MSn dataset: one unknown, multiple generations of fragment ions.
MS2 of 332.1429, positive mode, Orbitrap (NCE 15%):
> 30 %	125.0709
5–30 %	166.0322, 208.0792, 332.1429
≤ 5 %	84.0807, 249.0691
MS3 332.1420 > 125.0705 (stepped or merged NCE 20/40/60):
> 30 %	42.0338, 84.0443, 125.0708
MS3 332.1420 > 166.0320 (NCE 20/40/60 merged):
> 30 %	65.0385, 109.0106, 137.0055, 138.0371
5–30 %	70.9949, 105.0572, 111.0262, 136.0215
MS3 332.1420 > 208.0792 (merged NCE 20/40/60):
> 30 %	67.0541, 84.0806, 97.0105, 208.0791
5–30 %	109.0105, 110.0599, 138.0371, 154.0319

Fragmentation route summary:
C17H22N3O2S+ -(C11H13NOS)-> C6H9N2O+
C17H22N3O2S+ -(C9H14N2O)-> C8H8NOS+
C17H22N3O2S+ -(C6H8N2O)-> C11H14NOS+
1. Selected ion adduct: [M+H]+
2. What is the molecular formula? C17H21N3O2S
3. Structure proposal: Cc1cc(OC2CCN(C(=O)Cc3ccsc3)CC2)nc(C)n1
